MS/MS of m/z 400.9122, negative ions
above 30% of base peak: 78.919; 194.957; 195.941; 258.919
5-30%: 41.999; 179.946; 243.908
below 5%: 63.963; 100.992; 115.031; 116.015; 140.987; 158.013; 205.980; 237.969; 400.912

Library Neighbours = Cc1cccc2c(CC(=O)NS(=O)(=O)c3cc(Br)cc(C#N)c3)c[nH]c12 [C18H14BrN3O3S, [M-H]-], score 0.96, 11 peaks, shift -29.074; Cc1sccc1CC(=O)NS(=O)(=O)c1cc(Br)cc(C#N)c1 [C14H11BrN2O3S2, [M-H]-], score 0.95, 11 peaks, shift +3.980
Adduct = [M-H]-
Formula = C12H8BrClN4O3S
Diagnostic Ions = 78.919 = bromide; 41.999 = cyanate
Groups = amide; nitrile; sulfonamide; benzene ring; pyrazole; aryl chloride; aryl bromide
Smiles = Clc1cnn(CC(=O)NS(=O)(=O)c2cc(Br)cc(C#N)c2)c1
Instrument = Orbitrap ID-X
Collision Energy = 45% (normalized)
